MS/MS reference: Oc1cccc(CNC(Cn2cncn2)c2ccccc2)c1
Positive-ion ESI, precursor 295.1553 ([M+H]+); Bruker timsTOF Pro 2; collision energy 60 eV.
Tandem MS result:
HIGH (>30%): 77.040 [C6H5+] / 91.055 [C7H7+] / 103.055 [C8H7+] / 107.050 [C7H7O+]
MID (5-30%): 79.055 [C6H7+] / 117.058 [C8H7N+] / 118.066 [C8H8N+] / 128.050 [C9H6N+]
LOW (<5%): 102.047 [C8H6+] / 115.055 [C9H7+] / 116.050 [C8H6N+] / 130.066 [C9H8N+] / 145.076 / 157.065
Collision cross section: 170.9
